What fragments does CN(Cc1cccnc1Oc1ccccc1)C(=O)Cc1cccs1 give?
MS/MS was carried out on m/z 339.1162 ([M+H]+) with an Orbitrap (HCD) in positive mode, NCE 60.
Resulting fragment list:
96.0441	88
97.0104	103
128.0618	91
129.0695	769
156.0804	652
166.0649	128
183.0676	184
184.0753	999
